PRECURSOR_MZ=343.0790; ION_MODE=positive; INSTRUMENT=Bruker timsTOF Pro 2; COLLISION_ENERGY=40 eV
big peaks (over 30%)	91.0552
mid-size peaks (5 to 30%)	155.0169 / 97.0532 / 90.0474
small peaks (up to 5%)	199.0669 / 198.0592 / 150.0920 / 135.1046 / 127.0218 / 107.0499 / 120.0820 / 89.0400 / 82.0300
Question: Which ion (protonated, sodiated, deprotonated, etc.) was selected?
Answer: [M+H]+
Question: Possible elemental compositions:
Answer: C14H22Cl2FO2P (-0.4 ppm), C14H18N2O4S2 (+2.7 ppm), C13H13F2N4O3P (+7.0 ppm); 112 CHNOPSFCl formulas within 10 ppm
Question: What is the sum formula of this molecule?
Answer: C14H18N2O4S2
Question: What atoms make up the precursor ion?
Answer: C14H19N2O4S2+
Question: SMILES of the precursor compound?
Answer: Cc1cc(CS(=O)Cc2cccc(S(=O)(=O)N(C)C)c2)no1
